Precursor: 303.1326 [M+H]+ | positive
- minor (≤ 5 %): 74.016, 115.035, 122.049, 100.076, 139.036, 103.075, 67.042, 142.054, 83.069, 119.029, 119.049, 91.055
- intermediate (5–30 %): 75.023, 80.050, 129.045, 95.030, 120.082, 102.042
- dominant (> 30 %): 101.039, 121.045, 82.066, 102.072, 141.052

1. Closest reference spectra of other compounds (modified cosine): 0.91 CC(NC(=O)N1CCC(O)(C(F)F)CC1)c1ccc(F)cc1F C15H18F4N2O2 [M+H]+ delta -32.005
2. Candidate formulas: C15H21F2O2P (+2.0 ppm), C14H17F3N2O2 (+3.7 ppm), C8H19FN4O7 (+5.1 ppm); 41 CHNOPSFCl formulas within 10 ppm
3. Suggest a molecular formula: C14H17F3N2O2
4. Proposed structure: OCC1CC(F)CN1C(=O)NC(C)c1ccc(F)cc1F
5. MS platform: Bruker timsTOF Pro 2
6. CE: 60 eV
7. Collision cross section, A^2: 166.2
